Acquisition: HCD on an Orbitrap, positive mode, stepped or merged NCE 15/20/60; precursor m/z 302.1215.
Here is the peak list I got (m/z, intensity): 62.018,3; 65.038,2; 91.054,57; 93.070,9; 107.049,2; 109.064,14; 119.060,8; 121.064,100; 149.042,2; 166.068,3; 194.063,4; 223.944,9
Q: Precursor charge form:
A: [M+H]+
Q: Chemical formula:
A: C17H19NO2S
Q: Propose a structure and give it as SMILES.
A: COc1ccccc1CNC(=O)CSc1ccc(C)cc1
